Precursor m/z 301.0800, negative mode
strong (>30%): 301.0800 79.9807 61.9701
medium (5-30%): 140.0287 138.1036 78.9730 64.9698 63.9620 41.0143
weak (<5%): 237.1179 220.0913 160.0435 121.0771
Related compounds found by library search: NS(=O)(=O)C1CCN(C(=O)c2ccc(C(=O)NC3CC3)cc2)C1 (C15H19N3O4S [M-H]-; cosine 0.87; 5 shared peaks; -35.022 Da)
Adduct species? [M-H]-
Formulas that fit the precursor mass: C11H18N4O2S2 (+0.5 ppm), C19H14N2S (-1.6 ppm), C9H19ClN2O7 (-2.7 ppm), C15H17ClF2O2 (-4.1 ppm), C9H23N2O3PS2 (-4.9 ppm); 28 CHNOPSFCl formulas within 5 ppm
Give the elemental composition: C11H18N4O2S2
Can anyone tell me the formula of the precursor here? C11H17N4O2S2-
What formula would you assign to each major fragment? 140.0287 C5H6N3S-; 79.9807 H2NO2S-; 78.9730 HNO2S-; 63.9620 O2S-; 61.9701 NOS-
How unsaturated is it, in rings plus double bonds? 5
Identify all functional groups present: sulfonamide, piperidine
What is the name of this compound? [1-(3-cyclopropyl-1,2,4-thiadiazol-5-yl)piperidin-3-yl]methanesulfonamide
Propose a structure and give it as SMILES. C1CCN(c2nc(C3CC3)ns2)CC1CS(N)(=O)=O
Instrument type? Orbitrap ID-X, MSn scans merged into one pseudo-MS2
Energy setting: merged NCE 20/30/40/60
